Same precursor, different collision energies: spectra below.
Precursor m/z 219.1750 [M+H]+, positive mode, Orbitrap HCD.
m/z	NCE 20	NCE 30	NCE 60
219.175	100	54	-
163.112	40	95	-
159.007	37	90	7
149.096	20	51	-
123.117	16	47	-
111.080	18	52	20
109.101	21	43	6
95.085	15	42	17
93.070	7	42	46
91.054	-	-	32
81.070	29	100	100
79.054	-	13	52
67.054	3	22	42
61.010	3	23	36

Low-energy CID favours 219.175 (C15H23O+), whereas high-energy CID favours 81.070 (C6H9+).
{"formula": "C15H22O", "np_class": "Terpenoids / Sesquiterpenoids / Eremophilane sesquiterpenoids", "name": "Nootkatone", "smiles": "C=C(C)C1CCC2=CC(=O)CC(C)C2(C)C1", "reported_from": "Cyperus rotundus, Citrus maxima, Alpinia oxyphylla and others"}
